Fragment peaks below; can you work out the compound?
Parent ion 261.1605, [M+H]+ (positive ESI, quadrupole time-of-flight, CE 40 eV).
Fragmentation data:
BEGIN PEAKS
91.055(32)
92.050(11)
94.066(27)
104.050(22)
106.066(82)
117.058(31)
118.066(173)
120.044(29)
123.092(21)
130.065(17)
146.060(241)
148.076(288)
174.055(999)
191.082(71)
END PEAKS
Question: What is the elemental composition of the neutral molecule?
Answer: C15H20N2O2
Question: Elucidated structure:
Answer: CCC(C)(C)NC(=O)c1ccc2c(c1)CCC(=O)N2
